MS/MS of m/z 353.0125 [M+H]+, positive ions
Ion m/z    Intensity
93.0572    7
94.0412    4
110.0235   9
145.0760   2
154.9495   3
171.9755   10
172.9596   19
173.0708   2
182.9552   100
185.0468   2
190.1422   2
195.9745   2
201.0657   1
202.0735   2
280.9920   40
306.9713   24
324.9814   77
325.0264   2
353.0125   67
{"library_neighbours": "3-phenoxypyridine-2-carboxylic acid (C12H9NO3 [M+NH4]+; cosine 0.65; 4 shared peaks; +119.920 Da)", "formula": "C14H13BrN2O4", "fragments": "324.9814 C12H10BrN2O4+, 306.9713 C12H8BrN2O3+, 280.9920 C11H10BrN2O2+", "neutral_losses": "C2H4 (ethylene) to 324.9814; C2H6O (ethanol) to 306.9713", "groups": "ester; methoxy; benzene ring; aryl bromide", "smiles": "CCOC(=O)c1nn(-c2cccc(Br)c2)c(=O)cc1OC", "instrument": "Orbitrap ID-X", "collision_energy": "NCE 30%"}
